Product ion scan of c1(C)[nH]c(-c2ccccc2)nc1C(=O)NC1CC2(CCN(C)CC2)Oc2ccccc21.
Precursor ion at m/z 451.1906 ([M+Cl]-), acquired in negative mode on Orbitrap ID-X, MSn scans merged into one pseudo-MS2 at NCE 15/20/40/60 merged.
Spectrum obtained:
strong (>30%): 120.0449 [C7H6NO-] 415.2140 [C25H27N4O2-]
medium (5-30%): 157.0765 [C10H9N2-] 200.0822 [C11H10N3O-] 118.0294 [C7H4NO-] 93.0342 [C6H5O-]
weak (<5%): 304.1093 [C18H14N3O2-]
